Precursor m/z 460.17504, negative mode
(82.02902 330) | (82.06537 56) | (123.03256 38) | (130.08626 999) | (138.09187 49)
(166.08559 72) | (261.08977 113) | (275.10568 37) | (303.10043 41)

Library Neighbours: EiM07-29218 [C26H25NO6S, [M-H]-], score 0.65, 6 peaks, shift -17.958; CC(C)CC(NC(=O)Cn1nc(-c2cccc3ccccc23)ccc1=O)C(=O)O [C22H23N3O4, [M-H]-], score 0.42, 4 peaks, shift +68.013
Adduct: [M-H]-
Candidate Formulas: C18H37FNO5PS2 (-2.5 ppm), C16H31F3N5O3PS (-3.1 ppm), C27H27NO6 (-3.3 ppm); 96 CHNOPSFCl formulas within 5 ppm
Formula: C27H27NO6
Rdbe: 15
Smiles: Cc1oc2cc3oc(=O)c(CC(=O)NC(CC(C)C)C(=O)O)c(C)c3cc2c1-c1ccccc1
Name: EiM07-29288
Instrument: Orbitrap ID-X
Collision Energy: NCE 60%
